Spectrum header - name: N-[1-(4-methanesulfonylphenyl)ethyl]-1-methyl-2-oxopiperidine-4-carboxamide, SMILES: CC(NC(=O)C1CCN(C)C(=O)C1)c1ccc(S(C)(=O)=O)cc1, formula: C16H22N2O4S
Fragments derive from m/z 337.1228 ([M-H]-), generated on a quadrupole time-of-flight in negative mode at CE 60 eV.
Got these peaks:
Dominant (over 30%) at m/z 118.0305,120.0455 [C7H6NO-],259.1095.
Intermediate (5 to 30%) at m/z 63.9643 [O2S-],78.9860 [CH3O2S-],139.9934 [C6H4O2S-],155.0168 [C7H7O2S-].
Minor (up to 5%) at m/z 93.0351 [C6H5O-],96.0094 [C4H2NO2-],119.0398,201.0453,216.0998.
CCS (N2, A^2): 184.3
